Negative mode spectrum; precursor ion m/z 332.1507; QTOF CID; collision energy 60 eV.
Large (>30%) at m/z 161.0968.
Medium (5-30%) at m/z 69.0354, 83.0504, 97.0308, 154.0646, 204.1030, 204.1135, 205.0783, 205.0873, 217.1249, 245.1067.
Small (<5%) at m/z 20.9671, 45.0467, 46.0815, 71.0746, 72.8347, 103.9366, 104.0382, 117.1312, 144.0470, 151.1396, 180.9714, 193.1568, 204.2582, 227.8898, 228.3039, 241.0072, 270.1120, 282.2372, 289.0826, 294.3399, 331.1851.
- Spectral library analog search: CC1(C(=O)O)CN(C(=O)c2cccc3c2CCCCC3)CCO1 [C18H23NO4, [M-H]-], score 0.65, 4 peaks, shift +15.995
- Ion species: [M-H]-
- Which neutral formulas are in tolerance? C18H23NO5 (+1.1 ppm), C13H26F3NO3S (-1.7 ppm), C11H26ClF2N5S (+4.3 ppm), C11H20FN7O4 (+5.7 ppm), C10H26Cl2FN7 (-9.3 ppm); 39 CHNOPSFCl formulas within 10 ppm
- Which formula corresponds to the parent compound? C18H23NO5
- Composition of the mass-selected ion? C18H22NO5-
- Output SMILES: O=C(O)CC1(NC(=O)c2ccc(C3CCOCC3)cc2)CCOC1
